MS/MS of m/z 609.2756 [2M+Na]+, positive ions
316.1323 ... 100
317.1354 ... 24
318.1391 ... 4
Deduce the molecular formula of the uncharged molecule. C16H20FNO3
MS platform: Bruker timsTOF Pro 2
Collision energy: 20 eV
CCS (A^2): 240.6
